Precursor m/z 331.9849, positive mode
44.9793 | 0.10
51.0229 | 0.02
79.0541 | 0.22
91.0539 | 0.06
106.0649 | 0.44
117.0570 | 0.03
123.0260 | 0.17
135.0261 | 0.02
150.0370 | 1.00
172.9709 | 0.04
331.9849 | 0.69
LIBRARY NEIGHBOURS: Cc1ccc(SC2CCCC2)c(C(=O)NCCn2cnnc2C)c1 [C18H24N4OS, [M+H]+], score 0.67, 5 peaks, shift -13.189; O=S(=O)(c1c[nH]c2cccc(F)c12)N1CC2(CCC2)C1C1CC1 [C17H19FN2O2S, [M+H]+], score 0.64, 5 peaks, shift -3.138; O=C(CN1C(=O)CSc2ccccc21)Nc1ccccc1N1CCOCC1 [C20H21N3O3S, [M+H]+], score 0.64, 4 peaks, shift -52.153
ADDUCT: [M+H]+
NEUTRAL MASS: 330.9779
FORMULA: C14H10BrN3S
FRAGMENTS: 172.9709 C5H6BrN2+; 79.0541 C6H7+
SMILES: Brc1ccc(Nc2nc(-c3ccccc3)cs2)nc1
NAME: 5-BROMO-N-(4-PHENYL-1,3-THIAZOL-2-YL)PYRIDIN-2-AMINE
INSTRUMENT: Orbitrap ID-X, MSn scans merged into one pseudo-MS2
COLLISION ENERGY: stepped or merged NCE 20/40/45/60
